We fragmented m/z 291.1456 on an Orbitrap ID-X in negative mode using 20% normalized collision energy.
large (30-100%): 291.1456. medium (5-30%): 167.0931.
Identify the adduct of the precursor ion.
[M-H]-
Which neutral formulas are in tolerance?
C14H28O2S2 (-0.7 ppm), C8H21N8O2P (+1.3 ppm), C14H20N4O3 (-2.3 ppm); 8 CHNOPSFCl formulas within 5 ppm
Molecular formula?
C14H20N4O3
Compound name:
5-{1-[(1S,2R,4R)-7-oxabicyclo[2.2.1]heptane-2-carbonyl]piperidin-4-yl}-2,3-dihydro-1H-1,2,4-triazol-3-one
What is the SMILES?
O=C(C1CC2CCC1O2)N1CCC(c2n[nH]c(=O)[nH]2)CC1
